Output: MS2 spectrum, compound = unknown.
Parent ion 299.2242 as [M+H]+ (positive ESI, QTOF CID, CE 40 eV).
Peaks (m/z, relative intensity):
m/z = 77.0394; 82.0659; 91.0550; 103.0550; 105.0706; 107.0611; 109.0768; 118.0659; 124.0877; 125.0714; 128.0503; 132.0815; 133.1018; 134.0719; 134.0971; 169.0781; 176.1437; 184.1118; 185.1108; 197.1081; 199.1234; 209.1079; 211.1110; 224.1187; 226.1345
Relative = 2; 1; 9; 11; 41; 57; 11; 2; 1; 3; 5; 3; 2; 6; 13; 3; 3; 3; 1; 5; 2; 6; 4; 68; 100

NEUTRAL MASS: 298.2157
PRECURSOR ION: C18H27N4+
FRAGMENTS: 226.1345 C14H16N3+; 224.1187 C14H14N3+; 134.0971 C9H12N+; 107.0611 C6H7N2+; 105.0706 C8H9+
DIAGNOSTIC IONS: 91.0550 = benzyl/tropylium
FORMULA: C18H26N4
RDBE: 8
SMILES: Cc1cc(C)nc(NCc2ccccc2CN(C)C(C)C)n1
NAME: 4,6-dimethyl-N-[(2-{[methyl(propan-2-yl)amino]methyl}phenyl)methyl]pyrimidin-2-amine
